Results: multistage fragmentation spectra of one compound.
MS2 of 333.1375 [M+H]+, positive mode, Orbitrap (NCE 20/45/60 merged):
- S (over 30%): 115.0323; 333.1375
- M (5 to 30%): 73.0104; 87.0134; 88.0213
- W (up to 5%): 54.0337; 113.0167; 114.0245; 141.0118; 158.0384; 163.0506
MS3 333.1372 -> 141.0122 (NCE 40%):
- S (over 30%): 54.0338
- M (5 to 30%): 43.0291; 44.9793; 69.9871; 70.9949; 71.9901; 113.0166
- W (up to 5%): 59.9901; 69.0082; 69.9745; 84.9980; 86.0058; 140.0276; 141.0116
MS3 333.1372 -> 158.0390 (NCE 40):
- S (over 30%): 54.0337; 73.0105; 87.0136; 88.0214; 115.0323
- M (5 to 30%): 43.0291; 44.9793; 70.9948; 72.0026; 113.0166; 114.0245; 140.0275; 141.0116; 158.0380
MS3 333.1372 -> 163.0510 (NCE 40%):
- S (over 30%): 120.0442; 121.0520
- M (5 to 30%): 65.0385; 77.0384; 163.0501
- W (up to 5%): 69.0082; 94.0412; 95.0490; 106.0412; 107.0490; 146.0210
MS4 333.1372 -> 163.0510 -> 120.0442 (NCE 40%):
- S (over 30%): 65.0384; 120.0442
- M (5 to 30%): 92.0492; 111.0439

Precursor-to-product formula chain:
C16H21N4O2S+ -(C11H16N2O)-> C5H5N2OS+
C16H21N4O2S+ -(C11H13NO)-> C5H8N3OS+
C16H21N4O2S+ -(C8H14N2S)-> C8H7N2O2+ -(CHNO)-> C7H6NO+
FORMULA: C16H20N4O2S
SMILES: C(=O)(NN=Cc1ccc(OCCCC)cc1)c1sc(N)nc1C
